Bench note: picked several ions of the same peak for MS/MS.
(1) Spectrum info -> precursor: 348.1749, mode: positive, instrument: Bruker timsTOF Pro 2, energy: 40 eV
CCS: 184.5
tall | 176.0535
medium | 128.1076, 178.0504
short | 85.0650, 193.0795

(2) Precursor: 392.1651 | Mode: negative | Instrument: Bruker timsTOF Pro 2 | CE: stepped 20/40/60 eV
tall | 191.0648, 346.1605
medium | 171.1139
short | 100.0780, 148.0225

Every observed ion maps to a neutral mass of 347.1676 from 348.1749 as [M+H]+; 347.1669 from 392.1651 as [M+HCOO]-.
{"formula": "C18H25N3O2S", "fragments": "from the [M+H]+ precursor, 193.0795 C10H13N2S+; 176.0535 C10H10NS+; 128.1076 C7H14NO+; 85.0650 C5H9O+", "smiles": "s1c(CCCNC(=O)C(C)NC(=O)C(C)(C)C)nc2ccccc12"}
